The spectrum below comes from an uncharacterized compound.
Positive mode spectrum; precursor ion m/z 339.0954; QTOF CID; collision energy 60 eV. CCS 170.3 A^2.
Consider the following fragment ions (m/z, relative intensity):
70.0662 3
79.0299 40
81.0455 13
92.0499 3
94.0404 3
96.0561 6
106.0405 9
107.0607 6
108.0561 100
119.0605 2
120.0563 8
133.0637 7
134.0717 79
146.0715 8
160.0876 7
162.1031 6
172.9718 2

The [M+H]+ assignment implies a neutral mass of 339.0954 - 1.0073 = 338.0881 Da.
Taking C14H18N4O2S2 from the 100 candidates at 10 ppm (+3.0 ppm error, RDBE 8).
Fragment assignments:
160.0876 C9H10N3+, loss of C5H9NO2S2
146.0715 C8H8N3+, loss of C6H11NO2S2
134.0717 C7H8N3+, loss of C7H11NO2S2
120.0563 C6H6N3+, loss of C8H13NO2S2
108.0561 C5H6N3+, loss of C9H13NO2S2
106.0405 C5H4N3+, loss of C9H15NO2S2
96.0561 C4H6N3+, loss of C10H13NO2S2
81.0455 C4H5N2+, loss of C10H14N2O2S2
79.0299 C4H3N2+, loss of C10H16N2O2S2
Annotation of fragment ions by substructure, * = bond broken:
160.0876 *C1CCN(c2ncccn2)CC1
146.0715 *CCN(CC*)c1ncccn1
96.0561 *N(*)c1ncccn1
81.0455 *c1ncccn1
Hence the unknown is Cc1ccc(S(=O)(=O)NC2CCN(c3ncccn3)CC2)s1, corresponding to C14H18N4O2S2.
